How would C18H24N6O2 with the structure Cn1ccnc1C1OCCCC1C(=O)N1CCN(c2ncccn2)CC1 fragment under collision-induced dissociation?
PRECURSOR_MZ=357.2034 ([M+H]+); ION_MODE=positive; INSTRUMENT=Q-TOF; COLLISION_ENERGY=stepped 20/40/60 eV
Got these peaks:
M/Z | 109.0400 | 111.0444 | 147.0921 | 148.0882 | 149.0805 | 191.0933 | 193.0977 | 357.2042
rel_int | 7 | 10 | 8 | 7 | 11 | 8 | 100 | 45
assignment | C5H5N2O+ | C6H7O2+ | C9H11N2+ | C8H10N3+ | - | C9H11N4O+ | C10H13N2O2+ | C18H25N6O2+
